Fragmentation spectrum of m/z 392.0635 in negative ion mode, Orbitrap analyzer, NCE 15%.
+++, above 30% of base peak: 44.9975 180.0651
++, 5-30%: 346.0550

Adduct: [M+HCOO]-
Formula: C17H17NO3S2
Smiles: Cc1cc(C(=O)NCC(O)c2ccc(-c3cccs3)s2)c(C)o1
